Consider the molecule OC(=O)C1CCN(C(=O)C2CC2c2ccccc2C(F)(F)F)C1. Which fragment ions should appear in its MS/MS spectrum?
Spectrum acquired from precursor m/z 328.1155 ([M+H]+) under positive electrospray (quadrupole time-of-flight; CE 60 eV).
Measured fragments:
70.0652 62
98.0606 84
109.0452 57
115.0552 364
116.0625 349
125.0394 165
127.0546 307
144.0576 509
145.0452 999
146.0529 451
147.0605 233
154.0658 56
159.0418 87
164.0437 514
165.0515 511
173.0404 76
175.0366 73
193.0467 762
194.0976 54
195.0422 488
CCS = 167.5
